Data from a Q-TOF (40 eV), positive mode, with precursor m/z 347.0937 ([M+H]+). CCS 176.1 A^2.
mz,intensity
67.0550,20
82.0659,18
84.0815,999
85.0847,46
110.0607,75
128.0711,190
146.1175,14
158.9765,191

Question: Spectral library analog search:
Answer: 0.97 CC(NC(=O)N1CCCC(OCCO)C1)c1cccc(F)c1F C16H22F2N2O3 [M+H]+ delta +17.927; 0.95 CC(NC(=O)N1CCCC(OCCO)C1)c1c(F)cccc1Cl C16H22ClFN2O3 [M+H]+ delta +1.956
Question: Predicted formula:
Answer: C15H20Cl2N2O3
Question: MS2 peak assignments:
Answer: 158.9765 C7H5Cl2+, 128.0711 C6H10NO2+, 84.0815 C5H10N+
Question: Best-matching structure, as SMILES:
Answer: O=C(NCc1ccc(Cl)c(Cl)c1)N1CCCC(OCCO)C1
